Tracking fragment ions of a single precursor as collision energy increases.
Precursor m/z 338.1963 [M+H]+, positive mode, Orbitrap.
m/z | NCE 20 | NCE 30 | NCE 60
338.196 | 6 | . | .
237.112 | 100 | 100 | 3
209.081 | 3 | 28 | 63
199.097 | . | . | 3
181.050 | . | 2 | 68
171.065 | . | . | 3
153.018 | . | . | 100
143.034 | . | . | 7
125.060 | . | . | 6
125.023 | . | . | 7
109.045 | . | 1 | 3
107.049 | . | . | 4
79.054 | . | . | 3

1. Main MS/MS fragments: 237.112 C13H17O4+, 209.081 C11H13O4+
2. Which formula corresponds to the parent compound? C18H27NO5
3. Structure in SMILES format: CCOc1cc(C(=O)NCC2CCCO2)cc(OCC)c1OCC
